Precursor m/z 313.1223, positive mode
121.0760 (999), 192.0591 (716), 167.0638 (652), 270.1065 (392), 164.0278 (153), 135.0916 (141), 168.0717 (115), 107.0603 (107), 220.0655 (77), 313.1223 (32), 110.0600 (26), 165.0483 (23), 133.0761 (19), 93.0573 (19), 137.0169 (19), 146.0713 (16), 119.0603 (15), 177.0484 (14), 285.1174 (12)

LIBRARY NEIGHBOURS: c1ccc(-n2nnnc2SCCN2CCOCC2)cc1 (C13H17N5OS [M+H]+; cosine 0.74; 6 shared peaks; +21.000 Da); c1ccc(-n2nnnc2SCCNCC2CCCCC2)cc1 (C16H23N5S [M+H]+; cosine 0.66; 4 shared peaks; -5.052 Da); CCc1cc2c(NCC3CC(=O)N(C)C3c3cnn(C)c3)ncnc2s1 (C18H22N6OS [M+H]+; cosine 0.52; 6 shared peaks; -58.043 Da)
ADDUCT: [M+H]+
NEUTRAL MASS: 312.1157
CANDIDATE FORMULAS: C12H14F2N6O2 (+1.3 ppm), C11H21FN2O5S (-1.6 ppm), C15H16N6S (-2.2 ppm), C16H22Cl2N2 (-3.1 ppm), C9H18ClF5N4 (+3.2 ppm); 28 CHNOPSFCl formulas within 5 ppm
FORMULA: C15H16N6S
GROUPS: secondary amine, thioether, benzene ring, pyridine
SMILES: C(NCCSc1nnnn1-c1ccccc1)c1ccccn1
INSTRUMENT: Orbitrap ID-X
COLLISION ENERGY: 20% (normalized)
